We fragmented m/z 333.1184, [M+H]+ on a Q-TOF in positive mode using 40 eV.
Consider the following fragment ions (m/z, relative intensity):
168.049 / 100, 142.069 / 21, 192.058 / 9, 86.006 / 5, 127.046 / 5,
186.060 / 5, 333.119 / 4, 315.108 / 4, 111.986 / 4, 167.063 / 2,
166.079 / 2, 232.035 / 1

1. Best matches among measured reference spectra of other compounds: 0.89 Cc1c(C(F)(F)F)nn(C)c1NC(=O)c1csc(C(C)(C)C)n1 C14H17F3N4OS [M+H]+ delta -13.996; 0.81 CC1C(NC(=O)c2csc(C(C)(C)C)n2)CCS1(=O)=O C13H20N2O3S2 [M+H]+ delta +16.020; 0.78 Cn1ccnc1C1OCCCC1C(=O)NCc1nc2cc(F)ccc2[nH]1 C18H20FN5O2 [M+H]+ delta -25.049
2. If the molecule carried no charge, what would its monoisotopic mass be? 332.1107
3. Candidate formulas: C14H20O9 (+1.2 ppm), C16H17FN4OS (+1.2 ppm), C13H21FN4OS2 (-8.9 ppm); 73 CHNOPSFCl formulas within 10 ppm
4. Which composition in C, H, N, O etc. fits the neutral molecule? C16H17FN4OS
5. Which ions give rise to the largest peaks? 315.108 C16H16FN4S+; 192.058 C9H7FN3O+; 168.049 C8H10NOS+
6. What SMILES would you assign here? Cn1c(NC(=O)c2csc(C(C)(C)C)n2)nc2cc(F)ccc21
